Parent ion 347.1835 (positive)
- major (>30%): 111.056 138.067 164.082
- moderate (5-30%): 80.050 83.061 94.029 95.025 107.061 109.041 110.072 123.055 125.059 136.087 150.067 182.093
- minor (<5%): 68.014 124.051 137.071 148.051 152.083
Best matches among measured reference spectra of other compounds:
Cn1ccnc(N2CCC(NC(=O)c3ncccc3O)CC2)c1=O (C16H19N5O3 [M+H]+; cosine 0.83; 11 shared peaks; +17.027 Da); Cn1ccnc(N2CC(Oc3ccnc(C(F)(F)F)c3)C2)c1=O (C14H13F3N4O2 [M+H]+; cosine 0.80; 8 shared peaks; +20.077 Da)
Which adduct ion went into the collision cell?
[M+H]+
Monoisotopic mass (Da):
346.1753
Formulas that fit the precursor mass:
C24H26S (+2.0 ppm), C16H22N6O3 (+2.6 ppm), C11H28F2N6S2 (-6.6 ppm), C24H23FO (+8.5 ppm), C10H27ClN6O5 (+8.9 ppm); 49 CHNOPSFCl formulas within 10 ppm
Composition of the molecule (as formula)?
C16H22N6O3
Annotate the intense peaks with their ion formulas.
164.082 C8H10N3O+, 138.067 C6H8N3O+, 111.056 C5H7N2O+
What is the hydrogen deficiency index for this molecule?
9
Putative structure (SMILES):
CCOc1cc(N2CCOC(CNc3nccn(C)c3=O)C2)ncn1
Best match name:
3-({[4-(6-ethoxypyrimidin-4-yl)morpholin-2-yl]methyl}amino)-1-methyl-1,2-dihydropyrazin-2-one
Which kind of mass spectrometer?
Bruker timsTOF Pro 2
Collision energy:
60 eV
Collision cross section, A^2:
180.2
